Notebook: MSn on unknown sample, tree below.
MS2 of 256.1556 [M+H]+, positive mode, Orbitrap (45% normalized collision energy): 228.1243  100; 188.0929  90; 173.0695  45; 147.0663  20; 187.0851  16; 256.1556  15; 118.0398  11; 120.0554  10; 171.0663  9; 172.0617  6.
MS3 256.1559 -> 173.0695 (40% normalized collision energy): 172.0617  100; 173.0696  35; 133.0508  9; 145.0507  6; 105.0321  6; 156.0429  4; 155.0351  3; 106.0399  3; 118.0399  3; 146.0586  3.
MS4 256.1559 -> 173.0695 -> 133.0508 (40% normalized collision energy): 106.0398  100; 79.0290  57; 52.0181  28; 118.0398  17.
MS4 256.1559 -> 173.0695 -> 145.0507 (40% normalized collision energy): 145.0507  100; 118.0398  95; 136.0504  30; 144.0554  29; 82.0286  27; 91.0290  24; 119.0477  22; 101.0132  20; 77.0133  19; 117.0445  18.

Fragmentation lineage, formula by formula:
C14H18N5+ -(C6H11)-> C8H7N5+ -(C2H2N)-> C6H5N4+
C14H18N5+ -(C6H11)-> C8H7N5+ -(CH2N)-> C7H5N4+
{"formula": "C14H17N5", "smiles": "Cc1nn(C)c2nc(NCC3CCC3)c(C#N)cc12"}
